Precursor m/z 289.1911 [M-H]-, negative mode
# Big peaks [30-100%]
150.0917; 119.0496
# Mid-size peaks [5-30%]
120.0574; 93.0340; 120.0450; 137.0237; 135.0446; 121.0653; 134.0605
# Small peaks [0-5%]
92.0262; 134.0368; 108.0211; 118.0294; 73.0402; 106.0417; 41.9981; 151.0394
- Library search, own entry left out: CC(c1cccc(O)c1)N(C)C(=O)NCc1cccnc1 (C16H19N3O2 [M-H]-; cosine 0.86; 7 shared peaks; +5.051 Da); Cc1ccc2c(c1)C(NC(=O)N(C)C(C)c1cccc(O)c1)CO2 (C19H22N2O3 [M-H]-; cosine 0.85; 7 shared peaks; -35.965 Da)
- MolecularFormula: C17H26N2O2
- What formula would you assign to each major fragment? 150.0917 C9H12NO-, 120.0574 C8H8O-, 119.0496 C8H7O-
- Contained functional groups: phenol, urea, benzene ring
- Connectivity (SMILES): C1(NC(=O)N(C)C(C)c2cccc(O)c2)CCCCCC1
- Which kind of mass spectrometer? Orbitrap ID-X
- Energy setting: 60% (normalized)
